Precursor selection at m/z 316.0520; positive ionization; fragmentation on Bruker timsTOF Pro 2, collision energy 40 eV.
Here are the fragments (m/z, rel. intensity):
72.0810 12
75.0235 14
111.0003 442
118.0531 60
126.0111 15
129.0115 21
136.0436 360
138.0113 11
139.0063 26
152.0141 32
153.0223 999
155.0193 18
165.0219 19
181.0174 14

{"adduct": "[M+H]+", "formula": "C12H14ClN3O3S", "smiles": "CCS(=O)(=O)NC(C)c1nc(-c2cccc(Cl)c2)no1"}
